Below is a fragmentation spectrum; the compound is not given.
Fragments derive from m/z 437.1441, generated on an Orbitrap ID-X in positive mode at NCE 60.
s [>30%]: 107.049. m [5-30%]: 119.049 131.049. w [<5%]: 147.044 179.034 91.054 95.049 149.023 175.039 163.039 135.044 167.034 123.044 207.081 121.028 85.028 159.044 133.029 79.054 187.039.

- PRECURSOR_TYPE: [M+H]+
- Candidate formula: C21H24O10
- Name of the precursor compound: Coatlin A
- Structure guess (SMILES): O=C(c1ccc(O)c(C2OC(CO)C(O)C(O)C2O)c1O)C(O)Cc1ccc(O)cc1
- In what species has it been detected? Pterocarpus marsupium, Crotalaria trichotoma
